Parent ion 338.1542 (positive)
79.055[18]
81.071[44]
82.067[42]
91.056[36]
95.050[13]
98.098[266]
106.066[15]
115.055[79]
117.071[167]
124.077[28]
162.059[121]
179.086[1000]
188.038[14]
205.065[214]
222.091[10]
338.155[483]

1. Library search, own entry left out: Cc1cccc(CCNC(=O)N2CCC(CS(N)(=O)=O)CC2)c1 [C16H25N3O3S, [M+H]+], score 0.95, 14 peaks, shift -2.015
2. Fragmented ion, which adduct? [M+H]+
3. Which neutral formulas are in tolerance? C13H24FN3O4S (-0.7 ppm), C24H19NO (+0.8 ppm), C16H23N3O3S (+2.7 ppm), C13H21F2N3O5 (+5.9 ppm); 47 CHNOPSFCl formulas within 10 ppm
4. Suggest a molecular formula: C16H23N3O3S
5. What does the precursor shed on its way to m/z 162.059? C10H12N2O
6. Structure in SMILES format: NS(=O)(=O)CC1CCN(C(=O)NC2Cc3ccccc3C2)CC1
7. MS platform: Bruker timsTOF Pro 2
8. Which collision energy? 20/40/60 eV combined
9. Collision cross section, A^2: 177.8
